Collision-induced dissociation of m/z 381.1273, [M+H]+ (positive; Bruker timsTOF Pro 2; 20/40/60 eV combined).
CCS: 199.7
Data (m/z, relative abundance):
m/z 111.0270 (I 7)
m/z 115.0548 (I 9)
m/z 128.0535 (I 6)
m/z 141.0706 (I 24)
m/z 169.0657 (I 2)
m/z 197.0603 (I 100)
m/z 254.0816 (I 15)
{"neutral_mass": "380.1195", "precursor_ion": "C21H21N2O3S+", "fragments": "254.0816 C15H12NO3+; 197.0603 C13H9O2+; 141.0706 C11H9+; 128.0535 C6H10NS+; 111.0270 C6H7S+", "formula": "C21H20N2O3S", "rdbe": "13", "groups": "amide, benzene ring, thiophene", "name": "2-[(4-phenoxyphenyl)formamido]-N-[2-(thiophen-2-yl)ethyl]acetamide", "smiles": "O=C(CNC(=O)c1ccc(Oc2ccccc2)cc1)NCCc1cccs1"}
